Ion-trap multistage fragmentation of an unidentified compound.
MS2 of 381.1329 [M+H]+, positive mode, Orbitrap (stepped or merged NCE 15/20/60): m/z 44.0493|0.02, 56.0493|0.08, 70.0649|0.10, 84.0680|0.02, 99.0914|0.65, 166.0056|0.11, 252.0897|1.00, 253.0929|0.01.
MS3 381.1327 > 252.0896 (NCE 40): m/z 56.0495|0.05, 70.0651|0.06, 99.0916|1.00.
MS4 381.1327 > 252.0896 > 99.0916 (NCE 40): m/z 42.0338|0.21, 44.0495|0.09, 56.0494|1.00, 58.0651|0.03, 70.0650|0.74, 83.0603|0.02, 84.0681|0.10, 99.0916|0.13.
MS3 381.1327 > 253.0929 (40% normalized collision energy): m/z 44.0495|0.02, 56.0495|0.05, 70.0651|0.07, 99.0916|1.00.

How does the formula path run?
C17H22ClN4O4+ -(C5H7NO3)-> C12H15ClN3O+ -(C7H4ClNO)-> C5H11N2+
FORMULA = C17H21ClN4O4
NAME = ETHYL 2-({4-[(6-CHLORO-1,3-BENZOXAZOL-2-YL)METHYL]PIPERAZINE-1-CARBONYL}AMINO)ACETATE
SMILES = C(=O)(NCC(=O)OCC)N1CCN(Cc2nc3ccc(Cl)cc3o2)CC1
